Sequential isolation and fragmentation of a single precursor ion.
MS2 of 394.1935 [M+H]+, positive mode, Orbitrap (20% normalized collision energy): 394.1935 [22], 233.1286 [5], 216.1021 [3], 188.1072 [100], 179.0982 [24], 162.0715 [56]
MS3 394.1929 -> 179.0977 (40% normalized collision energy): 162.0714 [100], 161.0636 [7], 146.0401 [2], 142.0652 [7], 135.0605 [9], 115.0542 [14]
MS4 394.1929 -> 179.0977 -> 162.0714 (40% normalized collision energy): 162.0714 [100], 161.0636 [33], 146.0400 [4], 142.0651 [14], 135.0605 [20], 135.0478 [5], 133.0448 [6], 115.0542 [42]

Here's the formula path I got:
C23H25FN3O2+ -(C13H13NO2)-> C10H12FN2+ -(H3N)-> C10H9FN+
formula	C23H24FN3O2
smiles	c12ccc(F)cc1c(CCNC(=O)Cc1cn(CCOC)c3ccccc13)c[nH]2
